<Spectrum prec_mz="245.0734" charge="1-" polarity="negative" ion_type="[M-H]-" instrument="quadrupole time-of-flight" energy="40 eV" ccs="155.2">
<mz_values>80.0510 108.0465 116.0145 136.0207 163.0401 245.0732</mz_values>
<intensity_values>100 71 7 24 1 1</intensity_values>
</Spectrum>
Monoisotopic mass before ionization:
246.0805
Give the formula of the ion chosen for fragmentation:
C13H10FN2O2-
m/z 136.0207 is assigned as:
C7H3FNO-
m/z 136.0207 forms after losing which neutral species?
C6H7NO
Q: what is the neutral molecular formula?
C13H11FN2O2
Unsaturation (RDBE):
9
Output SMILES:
C(=O)(Nc1ccc(F)cc1)c1ccn(C)c(=O)c1
